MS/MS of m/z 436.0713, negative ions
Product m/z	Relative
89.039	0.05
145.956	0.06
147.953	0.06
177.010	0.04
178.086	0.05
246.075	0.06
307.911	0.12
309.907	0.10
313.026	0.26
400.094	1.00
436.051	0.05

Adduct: [M+Cl]-
Formula: C21H20ClNO5
Rdbe: 12
Class: Flavones
Groups: phenol; alcohol; tertiary amine; benzene ring; pyrrolidine; aryl chloride
Smiles: c12c(O)cc(O)c(C3CCN(C)C3CO)c1oc(-c1ccccc1Cl)cc2=O
Name: riviciclib
Instrument: Orbitrap ID-X, MSn scans merged into one pseudo-MS2
Collision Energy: stepped or merged NCE 20/40/45/60
